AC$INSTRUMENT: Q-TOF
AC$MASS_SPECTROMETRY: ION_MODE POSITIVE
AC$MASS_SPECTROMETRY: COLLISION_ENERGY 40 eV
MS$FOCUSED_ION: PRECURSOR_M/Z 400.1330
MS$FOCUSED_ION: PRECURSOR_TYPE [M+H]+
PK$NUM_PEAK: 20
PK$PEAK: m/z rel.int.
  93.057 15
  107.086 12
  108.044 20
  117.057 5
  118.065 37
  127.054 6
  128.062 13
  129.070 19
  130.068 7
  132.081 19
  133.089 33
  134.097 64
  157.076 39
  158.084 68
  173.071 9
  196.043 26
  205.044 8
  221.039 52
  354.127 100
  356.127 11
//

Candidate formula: C20H21N3O4S
Structural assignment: Cc1ccc(-n2cc(S(=O)(=O)Nc3ccc(C(C)(C)C(=O)O)cc3)cn2)cc1
